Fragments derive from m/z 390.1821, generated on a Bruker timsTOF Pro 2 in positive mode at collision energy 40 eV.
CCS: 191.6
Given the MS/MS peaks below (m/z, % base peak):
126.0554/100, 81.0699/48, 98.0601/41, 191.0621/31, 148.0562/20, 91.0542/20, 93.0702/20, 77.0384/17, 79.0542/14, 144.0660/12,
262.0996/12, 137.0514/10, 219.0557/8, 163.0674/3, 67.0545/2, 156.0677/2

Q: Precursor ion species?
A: [M+H]+
Q: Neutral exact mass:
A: 389.1751
Q: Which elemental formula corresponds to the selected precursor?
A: C20H25FN3O4+
Q: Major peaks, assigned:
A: 191.0621 C10H8FN2O+, 126.0554 C6H8NO2+, 98.0601 C5H8NO+, 91.0542 C7H7+, 81.0699 C6H9+
Q: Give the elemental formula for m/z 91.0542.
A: C7H7+
Q: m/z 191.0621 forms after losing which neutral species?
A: C10H17NO3
Q: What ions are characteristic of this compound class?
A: 77.0384 = phenyl
Q: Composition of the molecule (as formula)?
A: C20H24FN3O4
Q: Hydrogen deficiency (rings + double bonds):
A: 10
Q: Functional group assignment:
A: amide; benzene ring; aryl fluoride
Q: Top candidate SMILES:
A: C1COCCC2(CCOCC2)N1C(=O)CCc1nc(-c2ccc(F)cc2)no1
Q: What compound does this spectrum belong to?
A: 1-{3,10-dioxa-7-azaspiro[5.6]dodecan-7-yl}-3-[3-(4-fluorophenyl)-1,2,4-oxadiazol-5-yl]propan-1-one
